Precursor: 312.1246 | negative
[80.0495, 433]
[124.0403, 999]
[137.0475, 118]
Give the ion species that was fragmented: [M-H]-. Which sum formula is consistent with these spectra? C18H19NO4. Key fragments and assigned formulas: 137.0475 C7H7NO2-; 124.0403 C6H6NO2-; 80.0495 C5H6N-. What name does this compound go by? 5-[(2-cyclopropyl-2-phenylethyl)carbamoyl]-4-methylfuran-2-carboxylic acid. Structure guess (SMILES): Cc1cc(C(=O)O)oc1C(=O)NCC(c1ccccc1)C1CC1. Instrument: Bruker timsTOF Pro 2. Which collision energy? 40 eV. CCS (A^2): 184.9.
